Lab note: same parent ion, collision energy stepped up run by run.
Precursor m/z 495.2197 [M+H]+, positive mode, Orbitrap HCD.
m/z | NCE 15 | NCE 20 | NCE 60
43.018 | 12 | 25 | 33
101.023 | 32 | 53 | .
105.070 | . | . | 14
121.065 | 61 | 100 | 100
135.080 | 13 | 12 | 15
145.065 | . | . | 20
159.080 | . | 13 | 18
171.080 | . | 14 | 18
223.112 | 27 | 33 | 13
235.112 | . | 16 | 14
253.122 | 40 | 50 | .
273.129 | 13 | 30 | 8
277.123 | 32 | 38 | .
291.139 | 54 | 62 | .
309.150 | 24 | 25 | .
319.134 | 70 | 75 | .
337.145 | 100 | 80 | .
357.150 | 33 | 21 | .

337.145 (C18H22FO5+) rules the low-energy spectrum, and 121.065 (C8H9O+) rules the high-energy one.
1. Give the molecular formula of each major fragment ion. 357.150 C21H22FO4+; 337.145 C18H22FO5+; 319.134 C18H20FO4+; 309.150 C17H22FO4+; 291.139 C17H20FO3+; 277.123 C16H18FO3+; 273.129 C17H18FO2+; 253.122 C17H17O2+
2. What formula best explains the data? C26H32F2O7
3. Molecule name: fluocinonide
4. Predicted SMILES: CC(=O)OCC(=O)C12OC(C)(C)OC1CC1C3CC(F)C4=CC(=O)C=CC4(C)C3(F)C(O)CC12C
